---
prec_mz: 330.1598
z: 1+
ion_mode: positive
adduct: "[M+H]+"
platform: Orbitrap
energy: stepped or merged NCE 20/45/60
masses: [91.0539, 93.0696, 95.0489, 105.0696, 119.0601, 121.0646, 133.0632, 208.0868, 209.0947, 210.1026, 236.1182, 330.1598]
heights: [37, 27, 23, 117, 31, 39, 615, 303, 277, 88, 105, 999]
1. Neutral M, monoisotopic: 329.1528
2. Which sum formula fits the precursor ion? C21H20N3O+
3. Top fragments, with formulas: 236.1182 C15H14N3+; 210.1026 C13H12N3+; 209.0947 C13H11N3+; 208.0868 C13H10N3+; 133.0632 C7H7N3+; 121.0646 C8H9O+; 105.0696 C8H9+; 91.0539 C7H7+
4. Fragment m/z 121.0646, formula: C8H9O+
5. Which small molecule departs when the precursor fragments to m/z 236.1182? C6H6O
6. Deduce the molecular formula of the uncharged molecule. C21H19N3O
7. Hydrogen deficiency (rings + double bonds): 14
8. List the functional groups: aniline nitrogen, benzene ring, imidazole
9. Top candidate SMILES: C(COc1ccccc1)n1c(Nc2ccccc2)nc2ccccc21
